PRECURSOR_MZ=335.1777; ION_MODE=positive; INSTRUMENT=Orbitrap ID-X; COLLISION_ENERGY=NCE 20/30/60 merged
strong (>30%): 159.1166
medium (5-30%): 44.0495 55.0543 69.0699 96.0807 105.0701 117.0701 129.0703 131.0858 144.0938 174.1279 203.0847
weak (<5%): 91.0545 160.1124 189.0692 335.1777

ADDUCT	[M+H]+
FORMULA	C18H26N2O2S
SMILES	Cc1ccccc1C1CC(C)N(S(=O)(=O)CC(C)(C)CC#N)C1
